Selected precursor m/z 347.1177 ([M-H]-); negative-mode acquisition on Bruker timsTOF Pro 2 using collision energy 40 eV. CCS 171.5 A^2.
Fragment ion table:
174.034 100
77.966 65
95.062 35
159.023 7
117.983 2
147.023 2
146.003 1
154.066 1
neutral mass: 348.1256
precursor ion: C16H19N4O3S-
fragments: 174.034 C5H8N3O2S-, 159.023 C5H7N2O2S-, 95.062 C5H7N2-, 77.966 NO2S-
formula: C16H20N4O3S
rdbe: 9
groups: alcohol; sulfonamide; benzene ring; indole; pyrazole
smiles: CCn1cc(S(=O)(=O)NC(CO)Cc2c[nH]c3ccccc23)cn1
